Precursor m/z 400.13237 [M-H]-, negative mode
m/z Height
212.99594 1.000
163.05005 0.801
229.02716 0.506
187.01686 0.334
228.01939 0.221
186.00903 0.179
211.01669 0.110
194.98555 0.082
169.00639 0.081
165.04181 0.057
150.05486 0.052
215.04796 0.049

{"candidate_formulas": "C13H28N3O7PS (+2.7 ppm), C12H19N9O7 (-2.7 ppm), C20H23N3O4S (-3.2 ppm), C12H24FN5O7S (+4.0 ppm); 68 CHNOPSFCl formulas within 5 ppm", "formula": "C20H23N3O4S", "precursor_ion": "C20H22N3O4S-", "groups": "amide; sulfonamide; benzene ring; indole", "smiles": "CCOc1ccc(NC(C)=O)cc1S(=O)(=O)NCCc1c[nH]c2ccccc12", "instrument": "Orbitrap ID-X", "collision_energy": "NCE 60"}
